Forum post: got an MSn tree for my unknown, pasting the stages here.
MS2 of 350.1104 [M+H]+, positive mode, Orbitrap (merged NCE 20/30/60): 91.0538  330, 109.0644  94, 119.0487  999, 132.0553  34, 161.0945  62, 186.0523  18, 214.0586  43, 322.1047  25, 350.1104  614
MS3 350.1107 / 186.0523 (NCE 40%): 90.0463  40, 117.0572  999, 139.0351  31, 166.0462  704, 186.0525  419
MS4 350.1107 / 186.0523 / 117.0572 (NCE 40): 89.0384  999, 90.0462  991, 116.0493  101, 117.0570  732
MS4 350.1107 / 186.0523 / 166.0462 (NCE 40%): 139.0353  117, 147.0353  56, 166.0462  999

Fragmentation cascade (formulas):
C17H15F3N3O2+, minus C8H8N2O2 gives C9H7F3N+, minus CF3 gives C8H7N+
C17H15F3N3O2+, minus C8H8N2O2 gives C9H7F3N+, minus FH gives C9H6F2N+
Composition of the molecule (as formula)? C17H14F3N3O2. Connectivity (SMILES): O=C(c1cccc(C)c1)N1N=C(c2ccncc2)CC1(O)C(F)(F)F.
